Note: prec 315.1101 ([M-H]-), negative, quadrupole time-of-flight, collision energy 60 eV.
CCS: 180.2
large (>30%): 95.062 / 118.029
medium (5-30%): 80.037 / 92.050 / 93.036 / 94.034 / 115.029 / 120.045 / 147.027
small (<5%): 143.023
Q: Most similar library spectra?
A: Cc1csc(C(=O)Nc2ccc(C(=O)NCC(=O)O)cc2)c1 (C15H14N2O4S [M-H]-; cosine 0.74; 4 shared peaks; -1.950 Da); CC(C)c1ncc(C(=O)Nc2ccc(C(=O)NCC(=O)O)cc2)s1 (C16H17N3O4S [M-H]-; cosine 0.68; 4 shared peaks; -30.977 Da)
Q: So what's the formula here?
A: C15H16N4O4
Q: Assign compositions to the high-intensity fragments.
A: 118.029 C7H4NO-, 115.029 C7H3N2-, 95.062 C5H7N2-
Q: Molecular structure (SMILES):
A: Cc1cc(C(=O)Nc2ccc(C(=O)NCC(=O)O)cc2)n(C)n1
